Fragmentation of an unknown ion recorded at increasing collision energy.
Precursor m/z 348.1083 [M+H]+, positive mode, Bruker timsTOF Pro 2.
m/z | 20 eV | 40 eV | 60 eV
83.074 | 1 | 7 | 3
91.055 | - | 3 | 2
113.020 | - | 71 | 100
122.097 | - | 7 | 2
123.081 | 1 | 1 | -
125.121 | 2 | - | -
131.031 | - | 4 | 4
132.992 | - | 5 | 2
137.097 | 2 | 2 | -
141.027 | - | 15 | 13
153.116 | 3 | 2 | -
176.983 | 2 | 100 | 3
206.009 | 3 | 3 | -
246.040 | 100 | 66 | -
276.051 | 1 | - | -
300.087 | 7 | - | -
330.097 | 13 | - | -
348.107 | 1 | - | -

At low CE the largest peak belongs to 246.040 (C10H10F2NO2S+); by high CE, 113.020 (C6H3F2+) is largest.
1. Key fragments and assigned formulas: 330.097 C15H18F2NO3S+, 246.040 C10H10F2NO2S+, 176.983 C6H3F2O2S+, 113.020 C6H3F2+
2. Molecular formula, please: C15H19F2NO4S
3. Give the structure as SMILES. O=S(=O)(c1cc(F)cc(F)c1)N1CCCC1C1COCCC1O
